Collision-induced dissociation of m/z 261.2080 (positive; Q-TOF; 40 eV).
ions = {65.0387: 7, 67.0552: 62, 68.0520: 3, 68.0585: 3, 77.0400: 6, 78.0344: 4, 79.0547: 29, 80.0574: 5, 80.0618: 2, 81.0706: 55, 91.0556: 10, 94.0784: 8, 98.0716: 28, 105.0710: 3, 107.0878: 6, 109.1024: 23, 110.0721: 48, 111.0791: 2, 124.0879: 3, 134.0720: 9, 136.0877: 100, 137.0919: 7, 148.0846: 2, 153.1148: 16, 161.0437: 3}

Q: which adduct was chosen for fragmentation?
[M+H]+
Assigned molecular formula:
C15H24N4
Structure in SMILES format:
Cc1nnc2n1CC(NC(C)C1CC1C1CC1)CC2
